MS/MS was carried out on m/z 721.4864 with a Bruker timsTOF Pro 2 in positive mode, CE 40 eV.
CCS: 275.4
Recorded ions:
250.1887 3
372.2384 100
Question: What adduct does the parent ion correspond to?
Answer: [2M+Na]+
Question: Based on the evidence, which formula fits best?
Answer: C18H31N5O2
Question: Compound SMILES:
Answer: Cc1cc(CC(=O)N2CCN(CC3CN(C(C)C)CCO3)CC2)n[nH]1
